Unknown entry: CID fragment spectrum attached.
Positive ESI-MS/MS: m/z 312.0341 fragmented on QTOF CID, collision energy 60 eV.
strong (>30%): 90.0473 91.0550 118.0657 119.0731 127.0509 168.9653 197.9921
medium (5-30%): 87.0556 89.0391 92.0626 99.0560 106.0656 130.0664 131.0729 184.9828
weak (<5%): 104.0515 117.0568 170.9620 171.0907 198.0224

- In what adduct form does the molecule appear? [M+H]+
- What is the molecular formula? C12H14BrN3O2
- Candidate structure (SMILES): Cc1cc(NCC(=O)N2CCNC2=O)ccc1Br
